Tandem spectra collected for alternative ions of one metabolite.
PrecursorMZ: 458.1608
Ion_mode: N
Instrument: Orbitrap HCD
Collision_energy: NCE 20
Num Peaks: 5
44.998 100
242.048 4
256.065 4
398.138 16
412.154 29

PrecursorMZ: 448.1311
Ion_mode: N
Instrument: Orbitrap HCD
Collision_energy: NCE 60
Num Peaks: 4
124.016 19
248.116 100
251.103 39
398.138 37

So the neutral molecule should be 413.1626 from 458.1608 as [M+HCOO]-; 413.1617 from 448.1311 as [M+Cl]-.
{"formula": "C18H27N3O6S", "fragments": "from the [M+Cl]- precursor, 398.138 C17H24N3O6S-", "smiles": "COc1ccc(S(=O)(=O)N2CCOCC2)cc1C(=O)NCCN1CCOCC1"}
